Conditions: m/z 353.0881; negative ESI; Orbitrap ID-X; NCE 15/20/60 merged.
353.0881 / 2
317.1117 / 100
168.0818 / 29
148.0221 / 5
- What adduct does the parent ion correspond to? [M+Cl]-
- How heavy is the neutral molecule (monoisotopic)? 318.1191
- Determine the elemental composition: C20H18N2S
- Give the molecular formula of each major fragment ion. 317.1117 C20H17N2S-, 168.0818 C12H10N-, 148.0221 C8H6NS-
- What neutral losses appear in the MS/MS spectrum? ClH (hydrogen chloride) to 317.1117
- Candidate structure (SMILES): S=C(NCc1ccccc1)Nc1ccc(-c2ccccc2)cc1
